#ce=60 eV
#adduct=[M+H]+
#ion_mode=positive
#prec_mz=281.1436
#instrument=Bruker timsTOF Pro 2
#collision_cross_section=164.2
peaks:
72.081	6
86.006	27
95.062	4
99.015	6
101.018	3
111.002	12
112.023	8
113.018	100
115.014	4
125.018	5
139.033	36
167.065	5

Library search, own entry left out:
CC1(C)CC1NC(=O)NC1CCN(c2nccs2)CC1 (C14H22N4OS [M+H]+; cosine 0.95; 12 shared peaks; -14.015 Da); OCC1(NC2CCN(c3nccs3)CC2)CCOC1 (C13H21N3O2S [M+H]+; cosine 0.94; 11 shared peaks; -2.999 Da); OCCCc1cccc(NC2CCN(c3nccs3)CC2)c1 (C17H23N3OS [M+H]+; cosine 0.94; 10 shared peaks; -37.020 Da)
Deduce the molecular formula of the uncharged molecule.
C13H20N4OS
Best-matching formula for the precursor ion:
C13H21N4OS+
Anyone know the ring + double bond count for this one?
6
Annotated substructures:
urea, piperidine, thiazole
What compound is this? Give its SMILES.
CN(C(=O)NC1CCN(c2nccs2)CC1)C1CC1
Name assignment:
3-cyclopropyl-3-methyl-1-[1-(1,3-thiazol-2-yl)piperidin-4-yl]urea
